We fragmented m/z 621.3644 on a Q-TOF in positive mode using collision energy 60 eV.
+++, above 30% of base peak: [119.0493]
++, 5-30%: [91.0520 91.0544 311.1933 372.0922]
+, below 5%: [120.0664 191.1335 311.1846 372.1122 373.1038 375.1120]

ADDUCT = [2M+H]+
FORMULA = C18H22N4O
GROUPS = amide; benzene ring; piperidine
SMILES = C(=O)(c1ccccc1C)N1CCC(c2n[nH]c(C3CC3)n2)CC1
